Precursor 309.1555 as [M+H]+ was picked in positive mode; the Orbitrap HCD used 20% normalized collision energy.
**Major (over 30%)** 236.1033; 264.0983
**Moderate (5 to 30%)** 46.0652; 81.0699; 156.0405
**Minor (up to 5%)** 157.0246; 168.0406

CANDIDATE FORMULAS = C12H22F2N4OS (0.0 ppm), C14H20N4O4 (-0.8 ppm), C9H21ClN8O2 (+2.0 ppm), C9H20F4N4O3 (+3.5 ppm), C14H23ClF2N2O (+5.0 ppm); 12 CHNOPSFCl formulas within 5 ppm
FORMULA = C14H20N4O4
RDBE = 7
GROUPS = carboxylic acid; amide; pyrazole
SMILES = CN(C)C(=O)C1(CNC(=O)c2cc(C(=O)O)[nH]n2)CCCC1
